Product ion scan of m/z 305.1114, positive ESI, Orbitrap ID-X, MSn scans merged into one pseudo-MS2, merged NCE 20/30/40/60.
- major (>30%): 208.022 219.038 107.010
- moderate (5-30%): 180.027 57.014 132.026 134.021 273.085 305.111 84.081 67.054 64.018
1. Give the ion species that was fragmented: [M+H]+
2. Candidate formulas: C16H17FN2OS (-1.4 ppm), C13H15F3N2O3 (+2.1 ppm), C11H17F5N2S (+2.8 ppm), C11H12N8O3 (+2.9 ppm), C8H16ClF3N6O (+4.9 ppm); 23 CHNOPSFCl formulas within 5 ppm
3. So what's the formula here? C13H15F3N2O3
4. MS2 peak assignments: 273.085 C12H12F3N2O2+, 219.038 C8H6F3N2O2+, 134.021 C5H3F3N+
5. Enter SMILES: COC1CCN(C(=O)c2cc(C(F)(F)F)c[nH]c2=O)CC1
